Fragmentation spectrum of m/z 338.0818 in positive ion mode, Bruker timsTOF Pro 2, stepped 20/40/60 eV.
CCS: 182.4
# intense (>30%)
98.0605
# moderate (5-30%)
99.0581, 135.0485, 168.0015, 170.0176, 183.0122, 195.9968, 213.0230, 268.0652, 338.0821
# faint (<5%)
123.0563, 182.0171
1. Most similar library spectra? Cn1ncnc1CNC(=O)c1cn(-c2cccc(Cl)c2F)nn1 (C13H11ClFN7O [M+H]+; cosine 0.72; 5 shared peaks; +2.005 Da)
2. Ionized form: [M+H]+
3. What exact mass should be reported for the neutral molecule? 337.0742
4. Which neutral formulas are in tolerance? C14H13ClFN5O2 (+1.0 ppm), C13H13FN5O3P (+1.5 ppm), C14H16ClN5OS (-5.6 ppm), C11H19ClF3NO3S (+5.6 ppm), C12H12ClF4N5 (+8.3 ppm); 91 CHNOPSFCl formulas within 10 ppm
5. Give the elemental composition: C14H13ClFN5O2
6. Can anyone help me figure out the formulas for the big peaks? 98.0605 C5H8NO+
7. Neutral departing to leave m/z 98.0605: C9H6ClFN4O
8. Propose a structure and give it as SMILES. CN1CC(NC(=O)c2cn(-c3cccc(Cl)c3F)nn2)CC1=O
9. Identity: 1-(3-chloro-2-fluorophenyl)-N-(1-methyl-5-oxopyrrolidin-3-yl)-1H-1,2,3-triazole-4-carboxamide
